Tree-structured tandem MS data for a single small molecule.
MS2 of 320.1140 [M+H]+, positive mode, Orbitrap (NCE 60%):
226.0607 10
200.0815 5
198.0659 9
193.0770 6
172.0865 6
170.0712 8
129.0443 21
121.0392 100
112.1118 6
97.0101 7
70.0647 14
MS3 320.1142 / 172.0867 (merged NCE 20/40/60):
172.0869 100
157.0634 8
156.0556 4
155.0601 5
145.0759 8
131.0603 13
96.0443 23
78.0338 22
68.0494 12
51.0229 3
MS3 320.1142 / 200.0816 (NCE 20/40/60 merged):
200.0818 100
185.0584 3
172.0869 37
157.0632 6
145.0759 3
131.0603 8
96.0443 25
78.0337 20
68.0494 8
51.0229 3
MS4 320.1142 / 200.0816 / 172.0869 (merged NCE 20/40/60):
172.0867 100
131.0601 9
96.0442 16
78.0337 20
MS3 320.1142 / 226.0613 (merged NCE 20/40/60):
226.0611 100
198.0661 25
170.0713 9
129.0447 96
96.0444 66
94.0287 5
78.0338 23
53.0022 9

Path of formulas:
C17H14N5O2+, minus C7H4N2O2 gives C10H10N3+
C17H14N5O2+, minus C6H4N2O gives C11H10N3O+, minus CO gives C10H10N3+
C17H14N5O2+, minus C5H6N2 gives C12H8N3O2+
FORMULA	C17H13N5O2
SMILES	Cn1c(C(=O)Nc2cccnc2)cc2c(=O)n3ccccc3nc21
